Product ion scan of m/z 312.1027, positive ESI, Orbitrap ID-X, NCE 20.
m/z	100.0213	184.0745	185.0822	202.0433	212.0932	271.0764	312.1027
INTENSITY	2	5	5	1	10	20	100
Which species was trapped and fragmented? [M+H]+
Determine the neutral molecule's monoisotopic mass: 311.0953
Give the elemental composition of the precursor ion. C14H14N7S+
What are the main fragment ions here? 271.0764 C12H11N6S+
Which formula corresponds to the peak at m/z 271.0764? C12H11N6S+
So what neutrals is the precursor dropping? C2H3N (acetonitrile) to 271.0764
Give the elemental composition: C14H13N7S
RDBE: 12
Structural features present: thioether; benzene ring; pyrazole
Structure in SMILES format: CC1=Nn2c(nnc2-c2cnn(-c3ccccc3)c2N)SC1
Known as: 4-(6-methyl-7H-[1,2,4]triazolo[3,4-b][1,3,4]thiadiazin-3-yl)-1-phenyl-1H-pyrazol-5-ylamine
